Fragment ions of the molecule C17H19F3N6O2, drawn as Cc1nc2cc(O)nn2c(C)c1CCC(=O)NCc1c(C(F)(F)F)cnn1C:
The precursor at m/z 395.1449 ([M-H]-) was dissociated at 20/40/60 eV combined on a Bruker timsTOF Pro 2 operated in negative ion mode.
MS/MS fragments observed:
102.017:69
122.023:244
132.056:36 = C7H6N3-
149.033:105 = C5H4F3N2-
160.051:45 = C8H6N3O-
162.068:85
174.067:52 = C9H8N3O-
180.058:84 = C8H7FN3O-
190.099:118 = C10H12N3O-
216.079:122 = C11H10N3O2-
335.127:77 = C17H15N6O2-
395.146:999 = C17H18F3N6O2-
CCS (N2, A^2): 185.3
